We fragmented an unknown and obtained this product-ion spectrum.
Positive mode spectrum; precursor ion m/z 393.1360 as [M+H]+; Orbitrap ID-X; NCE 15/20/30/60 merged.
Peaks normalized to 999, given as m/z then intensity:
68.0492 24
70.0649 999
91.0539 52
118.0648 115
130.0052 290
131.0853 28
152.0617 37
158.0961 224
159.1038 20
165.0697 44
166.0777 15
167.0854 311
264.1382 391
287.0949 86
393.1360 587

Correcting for [M+H]+, the parent compound comes out at 393.1360 - 1.0073 = 392.1287 Da.
Taking C23H21ClN2O2 from the 76 candidates at 5 ppm (-1.1 ppm error, RDBE 14).
The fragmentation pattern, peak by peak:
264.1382 C18H18NO+, loss of C5H4ClNO
167.0854 C13H11+, loss of C10H11ClN2O2
158.0961 C11H12N+, loss of C12H10ClNO2
130.0052 C5H5ClNO+, loss of C18H17NO
70.0649 C4H8N+, loss of C19H14ClNO2; pyrrolinium (proline/pyrrolidine immonium)
Bond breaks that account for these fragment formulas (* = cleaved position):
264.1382 *C1CCN(C(=O)C(c2ccccc2)c2ccccc2)C1
167.0854 *C(c1ccccc1)c1ccccc1
130.0052 *Oc1ccncc1Cl
70.0649 *C1CCN(*)C1
ID: c1cccc(C(C(=O)N2CCC(Oc3ccncc3Cl)C2)c2ccccc2)c1  FORMULA: C23H21ClN2O2
